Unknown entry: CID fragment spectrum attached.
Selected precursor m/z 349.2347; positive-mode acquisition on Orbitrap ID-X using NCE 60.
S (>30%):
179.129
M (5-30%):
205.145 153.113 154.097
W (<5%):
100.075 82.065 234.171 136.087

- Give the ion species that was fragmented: [M+H]+
- Monoisotopic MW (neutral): 348.2274
- Report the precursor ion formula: C17H29N6O2+
- Fragmentation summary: 205.145 C11H17N4+; 179.129 C9H15N4+; 154.097 C7H12N3O+; 153.113 C7H13N4+; 100.075 C5H10NO+
- Determine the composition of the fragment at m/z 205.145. C11H17N4+
- Loss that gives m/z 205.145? C6H12N2O2
- Substructure-indicative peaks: 100.075 = methylene-morpholinium
- Assigned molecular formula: C17H28N6O2
- Degrees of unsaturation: 7
- functional_groups: amide; tertiary amine; piperazine; morpholine; pyrimidine
- Can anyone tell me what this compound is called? 2-{4-[4-(dimethylamino)-6-methylpyrimidin-2-yl]piperazin-1-yl}-1-(morpholin-4-yl)ethan-1-one
- Propose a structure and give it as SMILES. Cc1cc(N(C)C)nc(N2CCN(CC(=O)N3CCOCC3)CC2)n1
